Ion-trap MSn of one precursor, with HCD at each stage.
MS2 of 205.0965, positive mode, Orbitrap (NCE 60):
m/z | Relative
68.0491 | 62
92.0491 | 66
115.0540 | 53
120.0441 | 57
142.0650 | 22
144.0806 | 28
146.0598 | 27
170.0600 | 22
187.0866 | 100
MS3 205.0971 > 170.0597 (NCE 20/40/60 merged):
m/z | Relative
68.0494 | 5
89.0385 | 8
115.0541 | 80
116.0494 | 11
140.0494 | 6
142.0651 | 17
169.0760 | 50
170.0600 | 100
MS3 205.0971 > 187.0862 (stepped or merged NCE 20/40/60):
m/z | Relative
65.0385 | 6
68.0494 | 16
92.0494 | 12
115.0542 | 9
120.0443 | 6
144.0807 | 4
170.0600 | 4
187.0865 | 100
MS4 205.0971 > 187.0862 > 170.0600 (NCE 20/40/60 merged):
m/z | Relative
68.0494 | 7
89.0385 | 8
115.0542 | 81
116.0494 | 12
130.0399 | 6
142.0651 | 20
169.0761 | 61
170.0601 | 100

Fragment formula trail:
C11H13N2O2+ -(H5NO)-> C11H8NO+
C11H13N2O2+ -(H2O)-> C11H11N2O+ -(H3N)-> C11H8NO+
Question: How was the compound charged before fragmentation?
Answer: [M+H]+
Question: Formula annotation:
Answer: C11H12N2O2
Question: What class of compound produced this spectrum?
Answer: Organoheterocyclic compounds > Diazanaphthalenes
Question: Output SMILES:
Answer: OCCCc1nc(O)c2ccccc2n1
Question: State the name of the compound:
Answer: Pegamine
Question: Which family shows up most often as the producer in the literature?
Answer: Nitrariaceae
